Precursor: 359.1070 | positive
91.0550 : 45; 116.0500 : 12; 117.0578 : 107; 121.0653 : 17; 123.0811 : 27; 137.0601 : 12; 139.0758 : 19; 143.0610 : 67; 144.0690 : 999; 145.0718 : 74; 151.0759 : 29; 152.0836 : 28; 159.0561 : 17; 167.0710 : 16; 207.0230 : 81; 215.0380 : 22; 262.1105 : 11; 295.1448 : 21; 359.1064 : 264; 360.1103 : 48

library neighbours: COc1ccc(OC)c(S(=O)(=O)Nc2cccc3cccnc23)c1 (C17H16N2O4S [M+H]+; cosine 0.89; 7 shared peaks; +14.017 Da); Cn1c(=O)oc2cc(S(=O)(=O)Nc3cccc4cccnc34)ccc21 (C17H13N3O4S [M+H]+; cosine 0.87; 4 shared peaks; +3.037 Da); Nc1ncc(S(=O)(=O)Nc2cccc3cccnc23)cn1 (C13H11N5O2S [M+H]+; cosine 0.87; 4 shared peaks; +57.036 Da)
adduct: [M+H]+
neutral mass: 358.0987
formula: C18H18N2O4S
fragments: 144.0690 C9H8N2+, 143.0610 C9H7N2+, 91.0550 C7H7+
smiles: COc1cc(S(=O)(=O)Nc2cccc3cccnc23)c(OC)cc1C
instrument: Bruker timsTOF Pro 2
collision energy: stepped 20/40/60 eV
ccs: 179.2
